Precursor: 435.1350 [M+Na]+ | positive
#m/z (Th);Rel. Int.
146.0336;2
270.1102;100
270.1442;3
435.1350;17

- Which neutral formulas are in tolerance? C22H24N2O4S (+0.2 ppm), C16H30Cl2N4O2S (-2.1 ppm), C25H23F3S (-3.6 ppm); 93 CHNOPSFCl formulas within 5 ppm
- Chemical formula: C22H24N2O4S
- For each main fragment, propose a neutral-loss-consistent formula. 270.1102 C14H17NNaO3+
- Report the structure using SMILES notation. COc1ccccc1OCC(=O)N1CCC(Oc2nc3c(C)cccc3s2)CC1
- Instrument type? Orbitrap ID-X
- Energy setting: 30% (normalized)
